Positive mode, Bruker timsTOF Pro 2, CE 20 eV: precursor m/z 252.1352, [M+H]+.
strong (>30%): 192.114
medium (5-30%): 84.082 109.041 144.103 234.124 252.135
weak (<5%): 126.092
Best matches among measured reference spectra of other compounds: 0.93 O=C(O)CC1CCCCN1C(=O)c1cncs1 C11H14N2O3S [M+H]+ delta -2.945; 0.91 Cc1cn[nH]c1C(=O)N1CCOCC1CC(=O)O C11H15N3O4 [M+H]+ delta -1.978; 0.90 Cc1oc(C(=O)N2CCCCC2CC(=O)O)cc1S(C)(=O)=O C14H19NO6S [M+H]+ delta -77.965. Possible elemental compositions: C9H18FN3O4 (-0.8 ppm), C10H22NO4P (-2.9 ppm), C12H17N3O3 (+3.7 ppm), C10H14FN7 (-6.2 ppm); 9 CHNOPSFCl formulas within 10 ppm. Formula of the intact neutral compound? C12H17N3O3. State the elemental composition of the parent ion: C12H18N3O3+. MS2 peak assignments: 192.114 C10H14N3O+, 144.103 C7H14NO2+, 109.041 C5H5N2O+. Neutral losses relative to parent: C2H4O2 (acetic acid) to 192.114. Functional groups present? carboxylic acid, amide, piperidine, pyrazole. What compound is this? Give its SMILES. Cc1c[nH]nc1C(=O)N1CCCCC1CC(=O)O.
